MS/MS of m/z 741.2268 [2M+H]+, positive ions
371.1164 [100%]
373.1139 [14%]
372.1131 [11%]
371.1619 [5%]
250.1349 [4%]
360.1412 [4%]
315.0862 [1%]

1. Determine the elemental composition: C18H18N4O3S
2. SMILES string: CCC(=O)Nc1ccc(Nc2ncnc3ccc(S(C)(=O)=O)cc23)cc1
3. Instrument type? Bruker timsTOF Pro 2
4. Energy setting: stepped 20/40/60 eV
5. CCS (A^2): 254.1
